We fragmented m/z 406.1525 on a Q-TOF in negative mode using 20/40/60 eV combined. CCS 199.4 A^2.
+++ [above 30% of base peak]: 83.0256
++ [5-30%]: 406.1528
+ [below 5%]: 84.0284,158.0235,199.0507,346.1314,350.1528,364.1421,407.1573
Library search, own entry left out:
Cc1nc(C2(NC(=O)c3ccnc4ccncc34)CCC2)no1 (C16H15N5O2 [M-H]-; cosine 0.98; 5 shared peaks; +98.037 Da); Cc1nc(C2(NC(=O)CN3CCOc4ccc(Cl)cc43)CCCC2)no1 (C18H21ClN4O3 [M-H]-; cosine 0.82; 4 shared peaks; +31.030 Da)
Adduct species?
[M-H]-
Formula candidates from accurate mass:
C21H21N5O4 (+1.0 ppm), C20H26ClN3O4 (-3.5 ppm), C13H28ClF2N5O3S (+7.0 ppm), C11H31ClN7O3PS (-9.2 ppm), C16H33Cl2FNO3P (+9.5 ppm); 126 CHNOPSFCl formulas within 10 ppm
Formula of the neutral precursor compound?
C21H21N5O4
Give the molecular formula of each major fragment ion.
83.0256 C3H3N2O-
Compute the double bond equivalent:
14
Structure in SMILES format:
Cc1nc(C2(NC(=O)c3cc(-c4ccco4)nc4onc(C)c34)CCCCC2)no1
